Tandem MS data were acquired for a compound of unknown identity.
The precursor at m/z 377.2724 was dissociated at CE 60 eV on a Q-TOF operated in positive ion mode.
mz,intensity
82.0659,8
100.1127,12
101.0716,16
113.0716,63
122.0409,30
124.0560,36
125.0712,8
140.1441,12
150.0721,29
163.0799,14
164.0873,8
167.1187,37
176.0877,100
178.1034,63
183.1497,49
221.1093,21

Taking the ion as [M+H]+, the neutral mass is 377.2724 - 1.0073 = 376.2651 Da.
Candidates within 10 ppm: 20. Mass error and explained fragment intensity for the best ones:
C13H32N10O3 -2.0 ppm, 77%
C21H33FN4O +3.4 ppm, 100%
C16H36N6O2S +8.2 ppm, 96%
C21H33FN4O accounts for the largest share of fragment intensity and is selected (+3.4 ppm, RDBE 7).
Main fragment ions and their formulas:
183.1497 C10H19N2O+, loss of C11H15FN2
178.1034 C11H13FN+, loss of C10H21N3O
176.0877 C11H11FN+, loss of C10H23N3O
167.1187 C9H15N2O+, loss of C12H19FN2
113.0716 C5H9N2O+, loss of C16H25FN2
Formula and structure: C21H33FN4O; CC1CCCCN1C(C)CNC(=O)NCC1CCN(c2ccc(F)cc2)C1
